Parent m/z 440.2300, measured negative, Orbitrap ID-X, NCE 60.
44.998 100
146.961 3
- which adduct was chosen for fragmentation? [M+HCOO]-
- Formulas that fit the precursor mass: C14H30F5N5O2 (-0.4 ppm), C22H29N5O2 (-0.8 ppm), C17H29F4N5O (+2.5 ppm), C19H30FN5O3 (-3.7 ppm); 18 CHNOPSFCl formulas within 5 ppm
- Molecular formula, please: C22H29N5O2
- Molecular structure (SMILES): CC(C)n1c(N2CC3CN(C(=O)C4CCC(=O)NC4)CC3C2)nc2ccccc21
